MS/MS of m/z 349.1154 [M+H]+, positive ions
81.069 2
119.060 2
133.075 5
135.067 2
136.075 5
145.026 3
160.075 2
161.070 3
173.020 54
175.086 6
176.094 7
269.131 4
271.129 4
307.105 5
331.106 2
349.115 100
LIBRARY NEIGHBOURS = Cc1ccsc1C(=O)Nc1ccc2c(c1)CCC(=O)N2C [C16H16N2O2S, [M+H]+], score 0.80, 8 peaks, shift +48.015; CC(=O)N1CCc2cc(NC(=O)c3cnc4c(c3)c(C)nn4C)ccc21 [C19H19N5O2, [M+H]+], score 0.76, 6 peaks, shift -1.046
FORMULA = C18H15F3N2O2
FRAGMENTS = 307.105 C16H14F3N2O+; 176.094 C10H12N2O+; 175.086 C10H11N2O+; 173.020 C8H4F3O+; 133.075 C8H9N2+
SMILES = O=C(Nc1ccc2c(c1)CCC(=O)N2C)c1ccc(C(F)(F)F)cc1
NAME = N-(1-methyl-2-oxo-1,2,3,4-tetrahydroquinolin-6-yl)-4-(trifluoromethyl)benzamide
INSTRUMENT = Orbitrap ID-X
COLLISION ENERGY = NCE 20/60 merged
